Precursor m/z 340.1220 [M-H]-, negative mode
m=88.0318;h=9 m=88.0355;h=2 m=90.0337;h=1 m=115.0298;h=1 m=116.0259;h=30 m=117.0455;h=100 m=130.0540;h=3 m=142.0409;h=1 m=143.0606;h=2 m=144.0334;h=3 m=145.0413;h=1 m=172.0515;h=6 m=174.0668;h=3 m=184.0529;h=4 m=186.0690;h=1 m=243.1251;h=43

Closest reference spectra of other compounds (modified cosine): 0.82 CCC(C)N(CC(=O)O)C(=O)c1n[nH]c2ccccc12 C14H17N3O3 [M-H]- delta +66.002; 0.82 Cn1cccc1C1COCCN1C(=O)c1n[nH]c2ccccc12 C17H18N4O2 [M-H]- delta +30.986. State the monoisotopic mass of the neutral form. 341.1310. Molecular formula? C17H19N5OS. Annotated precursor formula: C17H18N5OS-. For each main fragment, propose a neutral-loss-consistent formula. 243.1251 C13H15N4O-; 184.0529 C10H6N3O-; 174.0668 C9H8N3O-; 172.0515 C9H6N3O-; 117.0455 C7H5N2-. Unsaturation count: 11. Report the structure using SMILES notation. C1CN(Cc2cscn2)CCN(C(=O)c2n[nH]c3ccccc23)C1. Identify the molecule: 3-{4-[(1,3-thiazol-4-yl)methyl]-1,4-diazepane-1-carbonyl}-1H-indazole. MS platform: Bruker timsTOF Pro 2. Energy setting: 60 eV. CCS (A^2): 179.6.
